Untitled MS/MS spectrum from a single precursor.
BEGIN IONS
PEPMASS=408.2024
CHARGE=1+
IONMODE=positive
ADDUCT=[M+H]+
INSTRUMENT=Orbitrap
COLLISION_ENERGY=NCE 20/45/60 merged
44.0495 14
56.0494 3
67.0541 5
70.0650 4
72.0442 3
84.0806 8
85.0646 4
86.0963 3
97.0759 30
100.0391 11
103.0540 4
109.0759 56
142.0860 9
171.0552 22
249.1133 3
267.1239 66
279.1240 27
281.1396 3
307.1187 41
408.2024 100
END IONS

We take [M+H]+, so the intact neutral weighs 408.2024 - 1.0073 = 407.1951 Da.
Even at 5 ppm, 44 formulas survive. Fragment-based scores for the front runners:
C14H29N7O5S +0.1 ppm, 93%
C18H29F3N3O2P +0.4 ppm, 92%
C22H25N5O3 -1.5 ppm, 100%
C13H27FN9O3P -1.8 ppm, 100%
C14H27ClFN9O2 -2.2 ppm, 99%
Fragment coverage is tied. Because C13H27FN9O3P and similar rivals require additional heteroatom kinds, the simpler C22H25N5O3 is chosen (-1.5 ppm; RDBE 13).
Fragment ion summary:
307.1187 C17H15N4O2+, loss of C5H11NO
279.1240 C16H15N4O+, loss of C6H11NO2
267.1239 C15H15N4O+, loss of C7H11NO2
171.0552 C10H7N2O+, loss of C12H19N3O2
97.0759 C5H9N2+, loss of C17H17N3O3
Observed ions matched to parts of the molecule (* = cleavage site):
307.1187 *C(=O)Cn1c(-n2nc(C)cc2C)nc(-c2ccccc2)cc1=O
279.1240 *Cn1c(-n2nc(C)cc2C)nc(-c2ccccc2)cc1=O
267.1239 *n1c(-n2nc(C)cc2C)nc(-c2ccccc2)cc1=O
171.0552 *c1nc(-c2ccccc2)cc(=O)n1*
Structure: C(=O)(Cn1c(-n2nc(C)cc2C)nc(-c2ccccc2)cc1=O)NCC1CCCO1 (C22H25N5O3).
